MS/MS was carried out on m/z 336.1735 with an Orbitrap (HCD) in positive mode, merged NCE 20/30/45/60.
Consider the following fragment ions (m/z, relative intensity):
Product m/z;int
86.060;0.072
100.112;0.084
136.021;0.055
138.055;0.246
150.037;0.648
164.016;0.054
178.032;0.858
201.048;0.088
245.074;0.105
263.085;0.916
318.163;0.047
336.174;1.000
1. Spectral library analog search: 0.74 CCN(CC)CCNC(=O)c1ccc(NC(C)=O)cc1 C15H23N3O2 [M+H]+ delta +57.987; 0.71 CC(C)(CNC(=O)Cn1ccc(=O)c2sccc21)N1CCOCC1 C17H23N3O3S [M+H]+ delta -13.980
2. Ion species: [M+H]+
3. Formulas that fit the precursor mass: C15H27FNO4P (+0.2 ppm), C17H25N3O2S (-1.6 ppm), C19H26ClNO2 (+3.0 ppm), C10H22FN9OS (+3.0 ppm), C14H26FN3O3S (-5.0 ppm); 17 CHNOPSFCl formulas within 5 ppm
4. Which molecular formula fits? C17H25N3O2S
5. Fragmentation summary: 263.085 C13H15N2O2S+; 245.074 C13H13N2OS+; 178.032 C9H8NOS+; 150.037 C8H8NS+; 138.055 C7H8NO2+
6. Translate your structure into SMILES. CCN(CC)CCNC(=O)CC1CSc2ccccc2NC1=O
